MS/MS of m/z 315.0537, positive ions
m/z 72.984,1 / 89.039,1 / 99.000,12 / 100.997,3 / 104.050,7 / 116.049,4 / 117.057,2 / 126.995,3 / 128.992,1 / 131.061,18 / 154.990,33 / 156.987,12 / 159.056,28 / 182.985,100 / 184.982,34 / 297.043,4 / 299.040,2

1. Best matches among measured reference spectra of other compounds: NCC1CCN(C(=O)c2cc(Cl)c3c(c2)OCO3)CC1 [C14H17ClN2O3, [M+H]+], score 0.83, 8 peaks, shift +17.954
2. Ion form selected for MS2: [M+H]+
3. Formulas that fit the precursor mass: C16H11ClN2O3 (+1.9 ppm), C11H16F2O4S2 (+2.0 ppm), C11H8F6N2O2 (-8.2 ppm), C11H13F3O5S (+9.1 ppm); 83 CHNOPSFCl formulas within 10 ppm
4. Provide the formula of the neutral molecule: C16H11ClN2O3
5. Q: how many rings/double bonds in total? 12
6. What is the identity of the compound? 7-chloro-N-(2-cyano-3-methylphenyl)-1,3-dioxaindane-5-carboxamide
7. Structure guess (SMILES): Cc1cccc(NC(=O)c2cc(Cl)c3c(c2)OCO3)c1C#N
8. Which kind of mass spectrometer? Bruker timsTOF Pro 2
9. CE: 40 eV
10. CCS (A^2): 169.1
